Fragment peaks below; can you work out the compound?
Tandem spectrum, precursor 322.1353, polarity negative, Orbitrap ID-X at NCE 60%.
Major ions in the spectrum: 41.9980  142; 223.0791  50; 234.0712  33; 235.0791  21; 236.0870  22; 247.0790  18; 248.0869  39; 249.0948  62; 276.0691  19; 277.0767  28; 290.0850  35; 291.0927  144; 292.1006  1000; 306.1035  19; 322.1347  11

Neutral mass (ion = [M-H]-): 322.1353 + 1.0073 = 323.1426 Da.
5 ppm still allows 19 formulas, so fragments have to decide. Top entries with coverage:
C9H16F3N9O -1.3 ppm, 100%
C11H19F6N3O -2.0 ppm, 100%
C12H26N3O3PS -2.1 ppm, 100%
C19H18FN3O -2.5 ppm, 100%
Tied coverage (C19H18FN3O / C9H16F3N9O). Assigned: C19H18FN3O | -2.5 ppm | RDBE 12
Which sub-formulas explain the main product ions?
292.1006 C18H13FN2O-, loss of CH4N
291.0927 C18H12FN2O-, loss of methylamine (CH5N)
290.0850 C18H11FN2O-, loss of CH6N
249.0948 C17H12FN-, loss of C2H5N2O
248.0869 C17H11FN-, loss of C2H6N2O
223.0791 C15H10FN-, loss of C4H7N2O
41.9980 CNO-, loss of C18H17FN2; cyanate
Possible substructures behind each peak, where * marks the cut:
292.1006 *Cc1ccc(-c2[nH]c3cc(F)cc4c3c2CCNC4=O)cc1
291.0927 *Cc1ccc(-c2[nH]c3cc(F)cc4c3c2CCNC4=O)cc1
What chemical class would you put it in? Indoles
The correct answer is Rucaparib, C19H18FN3O, SMILES CNCc1ccc(-c2[nH]c3cc(F)cc4c3c2CCNC4=O)cc1.
